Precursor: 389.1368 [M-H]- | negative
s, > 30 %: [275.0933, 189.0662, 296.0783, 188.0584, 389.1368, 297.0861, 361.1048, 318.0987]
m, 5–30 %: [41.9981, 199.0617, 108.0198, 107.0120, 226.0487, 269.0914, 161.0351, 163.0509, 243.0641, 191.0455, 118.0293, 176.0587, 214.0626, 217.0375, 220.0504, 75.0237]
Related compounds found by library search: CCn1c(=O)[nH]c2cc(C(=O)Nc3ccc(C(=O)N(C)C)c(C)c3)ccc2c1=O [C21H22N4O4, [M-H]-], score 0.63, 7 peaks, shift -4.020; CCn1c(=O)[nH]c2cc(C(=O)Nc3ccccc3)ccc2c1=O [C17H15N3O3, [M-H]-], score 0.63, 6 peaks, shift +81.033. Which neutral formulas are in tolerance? C20H18N6O3 (+0.1 ppm), C13H28Cl2N4O5 (+1.0 ppm), C14H23ClF4N4O2 (-1.3 ppm), C12H22N8O5S (+1.8 ppm); 66 CHNOPSFCl formulas within 5 ppm. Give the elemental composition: C20H18N6O3. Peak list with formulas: 361.1048 C18H13N6O3-, 297.0861 C14H11N5O3-, 296.0783 C14H10N5O3-, 189.0662 C10H9N2O2-, 41.9981 CNO-. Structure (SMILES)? CCn1c(=O)[nH]c2cc(C(=O)Nc3cnn(Cc4cccnc4)c3)ccc2c1=O. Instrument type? Orbitrap ID-X. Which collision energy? NCE 45%.
